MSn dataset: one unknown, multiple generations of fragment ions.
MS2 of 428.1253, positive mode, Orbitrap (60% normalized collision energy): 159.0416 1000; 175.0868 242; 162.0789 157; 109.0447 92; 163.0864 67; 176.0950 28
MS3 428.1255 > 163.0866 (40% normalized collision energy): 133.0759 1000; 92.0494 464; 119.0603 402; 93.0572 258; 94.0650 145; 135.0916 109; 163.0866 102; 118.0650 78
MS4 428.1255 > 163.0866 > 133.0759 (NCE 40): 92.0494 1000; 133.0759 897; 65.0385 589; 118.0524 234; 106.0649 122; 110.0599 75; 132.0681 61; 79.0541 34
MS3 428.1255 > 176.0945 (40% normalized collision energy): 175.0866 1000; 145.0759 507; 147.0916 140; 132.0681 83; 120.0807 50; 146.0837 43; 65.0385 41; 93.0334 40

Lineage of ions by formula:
C19H21F3N3O3S+ -(C10H10F3NO2S)-> C9H11N2O+ -(CH2O)-> C8H9N2+
C19H21F3N3O3S+ -(C9H9F3NO2S)-> C10H12N2O+
{"adduct": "[M+H]+", "formula": "C19H20F3N3O3S", "smiles": "Cc1nn(CCNS(=O)(=O)Cc2ccc(C(F)(F)F)cc2)c(C)c1-c1ccco1"}
